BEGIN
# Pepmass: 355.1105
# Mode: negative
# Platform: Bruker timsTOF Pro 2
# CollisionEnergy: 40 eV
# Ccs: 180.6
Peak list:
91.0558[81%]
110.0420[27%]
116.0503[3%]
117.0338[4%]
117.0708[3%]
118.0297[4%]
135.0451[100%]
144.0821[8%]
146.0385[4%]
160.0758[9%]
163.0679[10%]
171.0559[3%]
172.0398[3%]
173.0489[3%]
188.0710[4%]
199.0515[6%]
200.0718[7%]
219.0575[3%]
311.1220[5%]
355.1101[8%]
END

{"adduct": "[M-H]-", "formula": "C19H17FN2O4", "rdbe": "12", "groups": "carboxylic acid, amide, lactam, benzene ring, aryl fluoride", "smiles": "O=C(Cc1cccc(C(=O)O)c1)NC1CCN(c2ccccc2F)C1=O"}
